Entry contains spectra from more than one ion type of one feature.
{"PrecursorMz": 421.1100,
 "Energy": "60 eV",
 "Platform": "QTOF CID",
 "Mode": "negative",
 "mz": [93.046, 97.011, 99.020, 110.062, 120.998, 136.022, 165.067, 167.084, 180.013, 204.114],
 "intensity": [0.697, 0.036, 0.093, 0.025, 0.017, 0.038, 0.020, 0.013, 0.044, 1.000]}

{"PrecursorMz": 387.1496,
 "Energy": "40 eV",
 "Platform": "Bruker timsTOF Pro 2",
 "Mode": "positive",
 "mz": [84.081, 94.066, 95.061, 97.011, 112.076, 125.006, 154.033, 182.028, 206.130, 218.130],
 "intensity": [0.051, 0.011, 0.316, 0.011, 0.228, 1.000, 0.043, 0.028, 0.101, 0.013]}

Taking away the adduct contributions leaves 386.1406 from 421.1100 as [M+Cl]-, 386.1423 from 387.1496 as [M+H]+.
Formula: C19H22N4O3S
Fragments: from the [M+H]+ precursor, 206.130 C11H16N3O+; 125.006 C6H5OS+; 112.076 C6H10NO+; 95.061 C5H7N2+; 84.081 C5H10N+
Smiles: Cc1ccc(C(=O)NCC(=O)N2CCC(C(=O)Nc3ccncc3)CC2)s1
Name: 1-{2-[(5-methylthiophen-2-yl)formamido]acetyl}-N-(pyridin-4-yl)piperidine-4-carboxamide
